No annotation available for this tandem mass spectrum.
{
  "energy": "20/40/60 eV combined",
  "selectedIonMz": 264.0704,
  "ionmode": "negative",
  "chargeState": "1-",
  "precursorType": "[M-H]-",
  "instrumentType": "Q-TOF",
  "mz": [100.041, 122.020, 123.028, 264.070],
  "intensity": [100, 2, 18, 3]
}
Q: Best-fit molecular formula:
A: C13H15NO3S
Q: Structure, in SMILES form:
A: Cc1ccccc1SCC(=O)NC1(C(=O)O)CC1
